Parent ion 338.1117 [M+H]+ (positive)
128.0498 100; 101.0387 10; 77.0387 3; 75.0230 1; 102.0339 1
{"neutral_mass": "337.1038", "formula": "C16H14F3N3O2", "groups": "amide; benzene ring; pyridine; pyrrolidine; trifluoromethyl", "smiles": "NC(=O)C1CN(C(=O)c2ccc3ccccc3n2)CC1C(F)(F)F", "instrument": "Bruker timsTOF Pro 2", "collision_energy": "60 eV", "ccs": "167.2"}
